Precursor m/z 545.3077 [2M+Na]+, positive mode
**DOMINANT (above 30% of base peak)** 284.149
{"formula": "C13H19N5O", "precursor_ion": "C26H38N10NaO2+", "instrument": "Bruker timsTOF Pro 2", "collision_energy": "40 eV", "ccs": "246.3"}
